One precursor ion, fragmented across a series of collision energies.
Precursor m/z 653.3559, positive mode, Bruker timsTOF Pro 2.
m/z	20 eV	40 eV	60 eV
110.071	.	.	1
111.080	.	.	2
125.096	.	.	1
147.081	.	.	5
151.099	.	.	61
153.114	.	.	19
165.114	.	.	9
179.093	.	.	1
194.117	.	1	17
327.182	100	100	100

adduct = [2M+H]+
fragments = 327.182 C18H23N4O2+, 153.114 C7H13N4+, 151.099 C7H11N4+
formula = C18H22N4O2
name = 2-(2,3-dihydro-1H-inden-5-yloxy)-1-{3-ethyl-5H,6H,7H,8H-[1,2,4]triazolo[4,3-a]pyrazin-7-yl}ethan-1-one
smiles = CCc1nnc2n1CCN(C(=O)COc1ccc3c(c1)CCC3)C2
